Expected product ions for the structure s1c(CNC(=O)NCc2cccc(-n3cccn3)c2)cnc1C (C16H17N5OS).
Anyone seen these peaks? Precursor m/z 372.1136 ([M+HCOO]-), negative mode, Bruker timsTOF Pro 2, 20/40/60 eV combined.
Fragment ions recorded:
intense	326.109
moderate	127.033; 198.068; 227.093
faint	111.986; 171.057; 86.007; 170.072; 143.060; 98.007
